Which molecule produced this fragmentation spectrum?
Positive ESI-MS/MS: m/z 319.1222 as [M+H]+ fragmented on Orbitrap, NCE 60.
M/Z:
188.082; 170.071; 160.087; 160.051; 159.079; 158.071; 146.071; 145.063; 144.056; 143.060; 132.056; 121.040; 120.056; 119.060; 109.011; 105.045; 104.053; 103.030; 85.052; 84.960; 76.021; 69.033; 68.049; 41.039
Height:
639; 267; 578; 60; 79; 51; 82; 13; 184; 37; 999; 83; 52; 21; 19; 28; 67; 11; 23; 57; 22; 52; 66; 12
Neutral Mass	318.1150
Precursor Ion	C15H19N4O2S+
Fragments	188.082 C10H10N3O+, 170.071 C10H8N3+, 160.087 C9H10N3+, 159.079 C9H9N3+, 146.071 C8H8N3+, 144.056 C8H6N3+, 132.056 C7H6N3+, 121.040 C6H5N2O+
Formula	C15H18N4O2S
Rdbe	9
Groups	amide; aniline nitrogen; nitrile; thioether; pyridine; morpholine
Smiles	N1(c2cccc(C#N)n2)CCOC(C(=O)N2CCSCC2)C1
